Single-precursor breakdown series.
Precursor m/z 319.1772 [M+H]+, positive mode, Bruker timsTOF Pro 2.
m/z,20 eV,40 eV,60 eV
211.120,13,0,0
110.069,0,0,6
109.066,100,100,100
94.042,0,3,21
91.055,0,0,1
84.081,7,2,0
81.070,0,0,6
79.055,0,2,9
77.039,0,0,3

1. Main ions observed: 211.120 C9H15N4O2+; 109.066 C7H9O+; 94.042 C4H4N3+
2. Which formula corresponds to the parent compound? C16H22N4O3
3. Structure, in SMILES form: n1nc(C(=O)OC)cn1C1CCN(Cc2ccc(CC)o2)CC1
